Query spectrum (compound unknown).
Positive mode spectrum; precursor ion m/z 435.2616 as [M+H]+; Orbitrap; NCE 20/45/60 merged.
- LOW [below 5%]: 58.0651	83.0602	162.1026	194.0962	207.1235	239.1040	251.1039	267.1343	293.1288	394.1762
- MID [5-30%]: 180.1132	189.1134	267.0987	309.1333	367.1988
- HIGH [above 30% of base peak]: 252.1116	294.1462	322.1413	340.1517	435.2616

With [M+H]+ as the ion type, we get M = 435.2616 - 1.0073 = 434.2543.
Even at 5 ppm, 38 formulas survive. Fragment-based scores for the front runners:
C23H30N8O +0.2 ppm, 78%
C25H33F3N2O -0.4 ppm, 73%
C20H39N2O6P -0.6 ppm, 67%
C19H35FN4O6 +0.6 ppm, 69%
C21H39ClN2O5 -1.0 ppm, 42%
Only C23H30N8O explains m/z 189.1134, assigning it to C10H13N4+; C25H33F3N2O does not.
With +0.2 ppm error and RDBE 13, C23H30N8O fits the fragments better than the alternatives.
Diagnostic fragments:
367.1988 C18H23N8O+, loss of C5H8
322.1413 C16H16N7O+, loss of C7H15N
309.1333 C15H15N7O+, loss of C8H16N
294.1462 C15H16N7+, loss of C8H15NO
189.1134 C10H13N4+, loss of C13H18N4O
Fragment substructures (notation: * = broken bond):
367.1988 *n1c(C(=O)N(C)C)cc2cnc(Nc3ccc(N4CCNCC4)cn3)nc21
322.1413 *C(=O)c1cc2cnc(Nc3ccc(N4CCNCC4)cn3)nc2n1*
294.1462 *c1cc2cnc(Nc3ccc(N4CCNCC4)cn3)nc2n1*
So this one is Ribociclib, C23H30N8O, with SMILES CN(C)C(=O)c1cc2cnc(Nc3ccc(N4CCNCC4)cn3)nc2n1C1CCCC1.
What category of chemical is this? Piperazines
